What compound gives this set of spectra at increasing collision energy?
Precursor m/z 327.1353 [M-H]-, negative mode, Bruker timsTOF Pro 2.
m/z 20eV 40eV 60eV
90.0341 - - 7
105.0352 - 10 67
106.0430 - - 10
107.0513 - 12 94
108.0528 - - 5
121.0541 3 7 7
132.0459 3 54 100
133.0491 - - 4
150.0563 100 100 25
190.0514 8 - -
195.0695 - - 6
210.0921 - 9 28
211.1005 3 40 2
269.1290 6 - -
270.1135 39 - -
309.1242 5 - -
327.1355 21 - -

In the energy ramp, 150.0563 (C8H8NO2-) starts as the base peak and 132.0459 (C8H6NO-) ends as it.
Fragments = 270.1135 C16H16NO3-; 150.0563 C8H8NO2-; 132.0459 C8H6NO-; 107.0513 C7H7O-; 106.0430 C7H6O-; 105.0352 C7H5O-
Formula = C18H20N2O4
Smiles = COc1ccc(C)cc1NC(=O)COc1cc(C)ccc1C(N)=O
